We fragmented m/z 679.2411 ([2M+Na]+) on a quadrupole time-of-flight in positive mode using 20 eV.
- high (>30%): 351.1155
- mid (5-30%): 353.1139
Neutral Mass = 328.1257
Formula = C15H21FN2O3S
